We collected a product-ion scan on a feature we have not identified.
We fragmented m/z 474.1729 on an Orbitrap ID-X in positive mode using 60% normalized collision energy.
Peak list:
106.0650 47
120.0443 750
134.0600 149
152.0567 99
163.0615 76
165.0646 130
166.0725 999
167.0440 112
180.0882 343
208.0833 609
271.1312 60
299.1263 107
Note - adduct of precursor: [M+H]+
What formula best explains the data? C20H23N7O7
Which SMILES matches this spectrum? C(CC(=O)O)C(NC(=O)c1ccc(NCC2CNc3[nH]c(N)nc(=O)c3N2C=O)cc1)C(=O)O
Which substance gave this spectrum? Calcium levofolinate
Typical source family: Hominidae
